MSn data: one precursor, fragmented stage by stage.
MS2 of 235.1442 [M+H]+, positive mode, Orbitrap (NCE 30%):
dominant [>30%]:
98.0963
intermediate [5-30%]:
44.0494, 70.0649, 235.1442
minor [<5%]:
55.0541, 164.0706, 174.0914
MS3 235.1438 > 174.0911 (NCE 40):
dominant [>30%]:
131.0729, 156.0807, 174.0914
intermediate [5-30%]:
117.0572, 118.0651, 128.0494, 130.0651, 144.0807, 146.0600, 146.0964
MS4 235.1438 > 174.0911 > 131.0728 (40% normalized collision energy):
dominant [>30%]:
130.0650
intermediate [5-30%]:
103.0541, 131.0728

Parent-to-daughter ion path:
C13H19N2O2+ -(C2H7NO)-> C11H12NO+ -(C2H3O)-> C9H9N+
Q: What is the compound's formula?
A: C13H18N2O2
Q: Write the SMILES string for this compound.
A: C1CC(Nc2ccccc2C(=O)O)CCN1C
